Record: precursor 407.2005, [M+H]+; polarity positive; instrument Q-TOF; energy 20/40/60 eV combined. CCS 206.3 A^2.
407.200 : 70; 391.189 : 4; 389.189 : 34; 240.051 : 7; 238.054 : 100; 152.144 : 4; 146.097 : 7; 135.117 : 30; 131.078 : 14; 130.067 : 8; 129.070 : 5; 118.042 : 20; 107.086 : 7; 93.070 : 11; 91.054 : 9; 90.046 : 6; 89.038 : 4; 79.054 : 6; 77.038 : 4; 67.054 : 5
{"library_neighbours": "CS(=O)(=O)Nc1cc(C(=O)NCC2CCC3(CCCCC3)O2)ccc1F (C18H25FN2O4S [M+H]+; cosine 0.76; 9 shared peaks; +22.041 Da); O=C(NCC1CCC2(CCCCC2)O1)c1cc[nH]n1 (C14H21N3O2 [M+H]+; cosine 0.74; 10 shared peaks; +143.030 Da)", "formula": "C21H30N2O4S", "neutral_losses": "H2O (water) to 389.189", "groups": "amide, sulfonamide, benzene ring", "smiles": "Cc1ccc(S(=O)(=O)NC2CC2)cc1C(=O)NCC1CCC2(CCCCC2)O1"}
